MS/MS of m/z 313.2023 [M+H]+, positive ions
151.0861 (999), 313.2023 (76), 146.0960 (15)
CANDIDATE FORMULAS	C18H24N4O (0.0 ppm), C14H29FO6 (+0.7 ppm), C18H32S2 (+1.5 ppm), C10H28N6O3S (+2.1 ppm); 10 CHNOPSFCl formulas within 5 ppm
FORMULA	C18H24N4O
GROUPS	amide; primary amine; benzene ring; pyrrolidine; pyrazole
SMILES	CC(C)c1nn(C)cc1C(=O)N1CC(N)C(c2ccccc2)C1
INSTRUMENT	Orbitrap ID-X
COLLISION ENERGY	NCE 20
